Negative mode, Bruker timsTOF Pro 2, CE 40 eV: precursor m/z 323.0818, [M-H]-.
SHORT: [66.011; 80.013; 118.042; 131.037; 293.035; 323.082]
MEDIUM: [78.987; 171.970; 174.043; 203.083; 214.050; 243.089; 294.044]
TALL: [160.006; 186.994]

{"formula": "C13H16N4O4S", "smiles": "CCOc1ccc(C(=O)Nc2nnc(S(C)(=O)=O)[nH]2)cc1C"}
